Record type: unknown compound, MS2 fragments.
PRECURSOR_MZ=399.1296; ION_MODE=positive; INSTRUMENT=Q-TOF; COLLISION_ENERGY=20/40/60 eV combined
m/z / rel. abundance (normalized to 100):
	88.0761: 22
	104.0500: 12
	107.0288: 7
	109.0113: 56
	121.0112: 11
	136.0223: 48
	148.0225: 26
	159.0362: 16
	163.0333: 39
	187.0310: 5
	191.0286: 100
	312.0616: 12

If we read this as [M+H]+, the neutral should be 399.1296 - 1.0073 = 398.1223 Da.
Formula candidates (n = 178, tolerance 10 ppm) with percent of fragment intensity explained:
C17H20F2N4O3S -0.2 ppm, 100%
C22H23ClN2OS +0.9 ppm, 100%
C13H19FN10S2 +0.9 ppm, 100%
C21H23N2O2PS +1.4 ppm, 100%
C20H19FN4O2S +2.6 ppm, 100%
Fragment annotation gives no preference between C20H19FN4O2S and C13H19FN10S2; C20H19FN4O2S is the formula (+2.6 ppm, RDBE 13).
Fragment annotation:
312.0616 C16H11FN3OS+, loss of morpholine (C4H9NO)
187.0310 C10H4FN2O+, loss of C10H16N2OS
159.0362 C9H4FN2+, loss of C11H16N2O2S
121.0112 C7H5S+, loss of C13H15FN4O2
88.0761 C4H10NO+, loss of C16H10FN3OS
Putative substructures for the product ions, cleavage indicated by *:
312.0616 *C(CNc1oc(-c2ccc(F)cc2)nc1C#N)c1cccs1
187.0310 *c1oc(-c2ccc(F)cc2)nc1C#N
88.0761 *N1CCOCC1
Solution: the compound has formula C20H19FN4O2S and SMILES N#Cc1nc(-c2ccc(F)cc2)oc1NCC(c1cccs1)N1CCOCC1.
